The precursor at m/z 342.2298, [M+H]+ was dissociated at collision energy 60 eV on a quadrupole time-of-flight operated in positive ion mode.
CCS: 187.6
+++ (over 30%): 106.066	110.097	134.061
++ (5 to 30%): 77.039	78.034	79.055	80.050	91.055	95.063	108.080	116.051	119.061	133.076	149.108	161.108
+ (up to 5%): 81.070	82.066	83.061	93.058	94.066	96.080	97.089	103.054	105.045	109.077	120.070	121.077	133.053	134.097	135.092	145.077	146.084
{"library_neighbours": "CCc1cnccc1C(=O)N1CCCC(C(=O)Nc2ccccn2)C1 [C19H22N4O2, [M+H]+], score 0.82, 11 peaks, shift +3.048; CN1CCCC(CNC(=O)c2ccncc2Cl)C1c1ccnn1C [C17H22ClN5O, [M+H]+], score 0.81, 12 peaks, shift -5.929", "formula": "C19H27N5O", "precursor_ion": "C19H28N5O+", "fragments": "134.061 C8H8NO+, 110.097 C7H12N+, 106.066 C7H8N+", "name": "3-ethyl-N-{[(2R,3S)-1-methyl-2-(1-methyl-1H-pyrazol-5-yl)piperidin-3-yl]methyl}pyridine-4-carboxamide", "smiles": "CCc1cnccc1C(=O)NCC1CCCN(C)C1c1ccnn1C"}
